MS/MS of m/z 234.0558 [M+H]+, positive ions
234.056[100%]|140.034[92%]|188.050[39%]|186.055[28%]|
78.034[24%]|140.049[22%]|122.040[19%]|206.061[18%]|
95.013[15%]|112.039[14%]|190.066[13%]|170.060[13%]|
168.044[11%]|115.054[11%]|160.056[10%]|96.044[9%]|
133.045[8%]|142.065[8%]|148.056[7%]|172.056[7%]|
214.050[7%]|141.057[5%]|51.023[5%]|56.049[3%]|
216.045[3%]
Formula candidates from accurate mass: C9H13Cl2N3 (-0.6 ppm), C12H8FNO3 (-1.3 ppm), C7H9ClFN5O (+2.4 ppm), C15H7NO2 (+3.6 ppm); 9 CHNOPSFCl formulas within 5 ppm. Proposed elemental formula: C12H8FNO3. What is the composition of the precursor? C12H9FNO3+. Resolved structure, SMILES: c1c(C(=O)O)ccc(=O)n1-c1ccccc1F. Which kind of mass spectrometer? Orbitrap ID-X. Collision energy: 45% (normalized).
